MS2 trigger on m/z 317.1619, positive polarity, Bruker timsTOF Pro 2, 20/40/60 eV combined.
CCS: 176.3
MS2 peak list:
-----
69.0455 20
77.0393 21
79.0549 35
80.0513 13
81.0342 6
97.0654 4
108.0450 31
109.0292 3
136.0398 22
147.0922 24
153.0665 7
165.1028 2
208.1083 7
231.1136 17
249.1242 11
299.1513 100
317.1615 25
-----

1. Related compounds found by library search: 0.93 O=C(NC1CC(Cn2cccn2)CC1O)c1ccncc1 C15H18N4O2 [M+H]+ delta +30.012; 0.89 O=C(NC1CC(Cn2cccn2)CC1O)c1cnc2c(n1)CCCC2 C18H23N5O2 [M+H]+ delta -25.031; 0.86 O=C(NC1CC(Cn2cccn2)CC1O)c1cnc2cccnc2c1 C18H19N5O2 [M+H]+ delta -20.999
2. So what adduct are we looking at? [M+H]+
3. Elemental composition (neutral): C16H20N4O3
4. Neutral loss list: H2O (water) to 299.1513
5. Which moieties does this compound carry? amide; alcohol; pyrazole
6. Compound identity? rac-4-cyclopropyl-N-[(1R,2R)-2-hydroxy-4-[(1H-pyrazol-1-yl)methyl]cyclopentyl]-1,3-oxazole-5-carboxamide
7. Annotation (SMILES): O=C(NC1CC(Cn2cccn2)CC1O)c1ocnc1C1CC1
